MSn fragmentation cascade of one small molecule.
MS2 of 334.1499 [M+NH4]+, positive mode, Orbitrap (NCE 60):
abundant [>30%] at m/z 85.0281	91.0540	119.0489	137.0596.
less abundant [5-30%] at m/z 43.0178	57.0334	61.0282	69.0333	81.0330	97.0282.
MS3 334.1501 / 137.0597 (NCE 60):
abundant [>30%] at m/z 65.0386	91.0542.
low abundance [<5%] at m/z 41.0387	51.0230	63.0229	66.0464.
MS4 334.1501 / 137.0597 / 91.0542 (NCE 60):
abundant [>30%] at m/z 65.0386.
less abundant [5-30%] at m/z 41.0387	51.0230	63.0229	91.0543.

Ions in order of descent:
C14H24NO8+, minus C6H15NO6 gives C8H9O2+, minus CH2O2 gives C7H7+
FORMULA	C14H20O8
CLASS	Carbohydrates and carbohydrate conjugates
NP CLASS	Shikimates and Phenylpropanoids / Phenylethanoids (C6-C2)
NAME	2-Hydroxy-4-(2-hydroxyethyl)phenyl-beta-D-glucopyranoside
SMILES	C1(O)C(O)C(CO)OC(Oc2ccc(CCO)cc2O)C1O
